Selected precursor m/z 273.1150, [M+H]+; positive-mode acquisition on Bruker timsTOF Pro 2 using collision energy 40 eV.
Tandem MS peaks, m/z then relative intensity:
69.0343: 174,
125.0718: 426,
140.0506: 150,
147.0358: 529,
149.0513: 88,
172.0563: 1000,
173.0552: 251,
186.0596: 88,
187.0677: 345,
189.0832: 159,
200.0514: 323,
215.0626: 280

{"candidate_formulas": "C14H13FN4O (+1.4 ppm), C10H18F2O6 (+2.1 ppm), C9H13F5N4 (+6.2 ppm), C14H16N4S (-6.8 ppm); 27 CHNOPSFCl formulas within 10 ppm", "formula": "C14H13FN4O", "precursor_ion": "C14H14FN4O+", "fragments": "215.0626 C12H8FN2O+; 189.0832 C11H10FN2+; 187.0677 C11H8FN2+; 172.0563 C11H7FN+; 149.0513 C8H6FN2+; 147.0358 C8H4FN2+; 125.0718 C6H9N2O+", "smiles": "Cc1noc(C2CCN(c3cccc(F)c3C#N)C2)n1"}
